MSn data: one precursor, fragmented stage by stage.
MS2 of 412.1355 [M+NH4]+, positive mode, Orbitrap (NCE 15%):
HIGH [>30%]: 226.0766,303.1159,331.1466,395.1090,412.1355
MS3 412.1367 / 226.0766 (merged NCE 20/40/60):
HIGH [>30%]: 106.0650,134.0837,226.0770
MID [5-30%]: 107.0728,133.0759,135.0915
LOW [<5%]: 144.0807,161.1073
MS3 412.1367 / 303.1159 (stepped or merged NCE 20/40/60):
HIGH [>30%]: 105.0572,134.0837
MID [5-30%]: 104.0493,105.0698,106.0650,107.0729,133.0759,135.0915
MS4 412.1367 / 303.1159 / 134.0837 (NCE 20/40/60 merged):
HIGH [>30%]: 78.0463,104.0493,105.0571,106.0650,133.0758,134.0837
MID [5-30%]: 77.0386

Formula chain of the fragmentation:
C18H26N3O4S2+, minus C8H12NO2S gives C10H14N2O2S+
C18H26N3O4S2+, minus C2H7NO2S gives C16H19N2O2S+, minus C8H9O2S gives C8H10N2+
Q: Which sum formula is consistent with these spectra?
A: C18H22N2O4S2
Q: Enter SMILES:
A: Cc1ccc(N2CCCS2(=O)=O)cc1NS(=O)(=O)CCc1ccccc1
